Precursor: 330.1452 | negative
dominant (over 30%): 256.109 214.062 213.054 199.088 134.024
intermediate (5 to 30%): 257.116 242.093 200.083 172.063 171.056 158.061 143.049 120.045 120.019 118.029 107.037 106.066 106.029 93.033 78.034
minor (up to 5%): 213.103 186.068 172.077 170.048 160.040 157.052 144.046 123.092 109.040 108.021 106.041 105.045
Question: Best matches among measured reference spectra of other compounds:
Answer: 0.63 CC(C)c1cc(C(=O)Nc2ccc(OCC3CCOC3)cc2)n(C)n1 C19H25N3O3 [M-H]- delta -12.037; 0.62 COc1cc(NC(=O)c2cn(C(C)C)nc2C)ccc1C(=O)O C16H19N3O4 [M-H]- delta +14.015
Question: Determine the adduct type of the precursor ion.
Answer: [M-H]-
Question: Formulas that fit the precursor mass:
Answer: C17H21N3O4 (-2.2 ppm), C15H20F3N3O2 (+5.2 ppm), C10H21ClF3N7 (+7.8 ppm), C12H21N5O6 (+9.9 ppm); 45 CHNOPSFCl formulas within 10 ppm
Question: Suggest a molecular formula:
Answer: C17H21N3O4
Question: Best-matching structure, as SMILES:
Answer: Cc1nn(C(C)C)cc1C(=O)N(C)c1ccc(OCC(=O)O)cc1
Question: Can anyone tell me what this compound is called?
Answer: 2-{4-[N-methyl-3-methyl-1-(propan-2-yl)-1H-pyrazole-4-amido]phenoxy}acetic acid
Question: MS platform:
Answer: Bruker timsTOF Pro 2
Question: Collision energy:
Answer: 60 eV
Question: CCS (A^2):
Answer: 179.6
